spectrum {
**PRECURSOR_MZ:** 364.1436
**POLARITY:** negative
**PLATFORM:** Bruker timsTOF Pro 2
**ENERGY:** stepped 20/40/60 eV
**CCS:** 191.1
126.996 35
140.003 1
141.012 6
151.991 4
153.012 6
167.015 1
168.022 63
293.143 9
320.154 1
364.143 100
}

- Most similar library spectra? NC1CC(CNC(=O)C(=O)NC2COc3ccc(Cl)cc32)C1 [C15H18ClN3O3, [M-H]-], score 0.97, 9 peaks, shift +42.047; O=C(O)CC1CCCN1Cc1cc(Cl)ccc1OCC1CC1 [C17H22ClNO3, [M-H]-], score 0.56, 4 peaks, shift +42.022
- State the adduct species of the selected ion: [M-H]-
- Formula: C18H24ClN3O3
- Functional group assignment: amide, secondary amine, benzene ring, piperidine, aryl chloride
- What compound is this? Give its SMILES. O=C(NCCCC1CCNCC1)C(=O)NC1COc2ccc(Cl)cc21
